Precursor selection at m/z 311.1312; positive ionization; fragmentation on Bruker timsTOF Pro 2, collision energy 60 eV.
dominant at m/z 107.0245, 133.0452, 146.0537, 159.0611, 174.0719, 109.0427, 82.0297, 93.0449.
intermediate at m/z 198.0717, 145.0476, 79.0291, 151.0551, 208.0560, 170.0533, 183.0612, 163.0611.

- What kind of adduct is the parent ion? [M+H]+
- Neutral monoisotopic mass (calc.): 310.1230
- Elemental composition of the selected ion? C17H16FN4O+
- Major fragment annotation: 174.0719 C11H9FN+, 163.0611 C7H7N4O+, 159.0611 C11H8F+, 146.0537 C10H7F+, 133.0452 C9H6F+
- Which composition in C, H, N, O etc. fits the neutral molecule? C17H15FN4O
- What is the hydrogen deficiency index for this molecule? 12
- Write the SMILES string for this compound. N1(c2ncnc3onc(C)c23)CC=C(c2ccccc2F)CC1
